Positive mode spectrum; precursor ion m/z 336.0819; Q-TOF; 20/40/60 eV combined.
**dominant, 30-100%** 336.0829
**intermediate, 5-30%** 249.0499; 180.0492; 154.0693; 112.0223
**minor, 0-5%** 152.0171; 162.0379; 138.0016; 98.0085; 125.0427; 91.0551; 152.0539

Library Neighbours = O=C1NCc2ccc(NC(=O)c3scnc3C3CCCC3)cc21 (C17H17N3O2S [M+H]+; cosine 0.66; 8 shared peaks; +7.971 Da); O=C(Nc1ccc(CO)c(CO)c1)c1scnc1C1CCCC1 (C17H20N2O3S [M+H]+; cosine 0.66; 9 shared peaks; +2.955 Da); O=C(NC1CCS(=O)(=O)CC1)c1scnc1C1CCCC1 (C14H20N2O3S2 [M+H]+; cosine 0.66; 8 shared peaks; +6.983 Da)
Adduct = [M+H]+
Neutral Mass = 335.0740
Candidate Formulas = C10H17F4N3OS2 (-0.9 ppm), C15H14FN3O3S (+1.9 ppm), C18H13N3O2S (+5.3 ppm), C11H14FN3O8 (-5.6 ppm), C9H17Cl2F2N5O2 (+5.6 ppm); 89 CHNOPSFCl formulas within 10 ppm
Formula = C15H14FN3O3S
Precursor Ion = C15H15FN3O3S+
Fragments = 249.0499 C12H10FN2OS+
Smiles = O=C(Nc1cc([N+](=O)[O-])ccc1F)c1scnc1C1CCCC1
